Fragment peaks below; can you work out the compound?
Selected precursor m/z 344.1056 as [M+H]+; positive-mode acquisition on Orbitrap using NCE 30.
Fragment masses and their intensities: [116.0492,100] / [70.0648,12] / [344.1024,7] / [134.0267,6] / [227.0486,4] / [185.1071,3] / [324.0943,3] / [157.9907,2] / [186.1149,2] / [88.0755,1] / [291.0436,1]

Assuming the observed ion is [M+H]+, M is 344.1056 - 1.0073 = 343.0983 Da.
Within 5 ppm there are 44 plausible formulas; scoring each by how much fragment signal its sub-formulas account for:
C11H18N7O2PS +0.9 ppm, 95%
C14H15F2N3O5 +1.0 ppm, 92%
C15H19F2N3S2 -1.5 ppm, 96%
C17H17N3O3S -2.2 ppm, 94%
C15H11F2N7O -2.9 ppm, 94%
Explained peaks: C17H17N3O3S ties C15H19F2N3S2. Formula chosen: C17H17N3O3S (-2.2 ppm, RDBE 11).
Explaining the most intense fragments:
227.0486 C9H11N2O3S+, loss of C8H7N
134.0267 C4H8NO2S+, loss of C13H10N2O
116.0492 C8H6N+, loss of C9H12N2O3S
70.0648 C4H8N+, loss of C13H10N2O3S; pyrrolinium (proline/pyrrolidine immonium)
Substructure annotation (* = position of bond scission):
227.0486 *n1cc(S(=O)(=O)N2CCCC2)ccc1=O
134.0267 *S(=O)(=O)N1CCCC1
116.0492 *Cc1cccc(C#N)c1
70.0648 *N1CCCC1
Structure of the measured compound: 3-{[2-OXO-5-(PYRROLIDINE-1-SULFONYL)-1,2-DIHYDROPYRIDIN-1-YL]METHYL}BENZONITRILE, C17H17N3O3S, N#Cc1cccc(Cn2cc(S(=O)(=O)N3CCCC3)ccc2=O)c1.
Class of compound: Pyridinesulfonamides
